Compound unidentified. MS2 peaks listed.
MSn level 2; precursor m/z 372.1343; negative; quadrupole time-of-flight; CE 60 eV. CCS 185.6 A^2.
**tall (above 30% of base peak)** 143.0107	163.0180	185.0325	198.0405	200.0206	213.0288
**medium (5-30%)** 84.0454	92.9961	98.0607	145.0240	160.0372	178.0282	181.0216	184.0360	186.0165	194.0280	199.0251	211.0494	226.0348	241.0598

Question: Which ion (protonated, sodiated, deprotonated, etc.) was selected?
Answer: [M-H]-
Question: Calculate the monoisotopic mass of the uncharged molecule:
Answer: 373.1413
Question: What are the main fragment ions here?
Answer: 241.0598 C11H8F3N2O-; 199.0251 C9H4F3NO-; 198.0405 C9H5F3N2-; 185.0325 C8H4F3N2-; 163.0180 C7H3F4-; 143.0107 C7H2F3-; 98.0607 C5H8NO-; 84.0454 C4H6NO-
Question: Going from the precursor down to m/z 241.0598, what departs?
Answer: C6H10FNO
Question: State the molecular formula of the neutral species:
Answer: C17H19F4N3O2
Question: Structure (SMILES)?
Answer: C1CN(C(=O)C2CC2)CCN1C(=O)CNc1cc(C(F)(F)F)ccc1F
